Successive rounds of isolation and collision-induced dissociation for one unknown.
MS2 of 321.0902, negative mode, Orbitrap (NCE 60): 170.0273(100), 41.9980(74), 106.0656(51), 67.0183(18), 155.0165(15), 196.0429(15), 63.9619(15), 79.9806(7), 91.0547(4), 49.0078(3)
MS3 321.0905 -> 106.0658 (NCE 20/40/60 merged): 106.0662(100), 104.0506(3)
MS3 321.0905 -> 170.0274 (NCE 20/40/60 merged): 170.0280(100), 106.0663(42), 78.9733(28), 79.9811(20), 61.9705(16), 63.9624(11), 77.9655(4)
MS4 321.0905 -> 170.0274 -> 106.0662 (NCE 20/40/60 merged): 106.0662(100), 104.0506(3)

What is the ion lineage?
C15H17N2O4S- -(C8H9NO4S)-> C7H8N-
C15H17N2O4S- -(C8H9NO2)-> C7H8NO2S- -(O2S)-> C7H8N-
{"adduct": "[M-H]-", "formula": "C15H18N2O4S", "smiles": "Cc1ccc(S(=O)(=O)NCCCNC(=O)c2ccco2)cc1"}
